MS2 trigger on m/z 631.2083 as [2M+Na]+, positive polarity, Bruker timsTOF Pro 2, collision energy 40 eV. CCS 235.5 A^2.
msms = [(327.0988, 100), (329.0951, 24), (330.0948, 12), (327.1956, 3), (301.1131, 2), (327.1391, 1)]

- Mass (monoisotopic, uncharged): 304.1091
- Neutral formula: C15H17ClN4O
- What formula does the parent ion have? C30H34Cl2N8NaO2+
- rdbe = 9
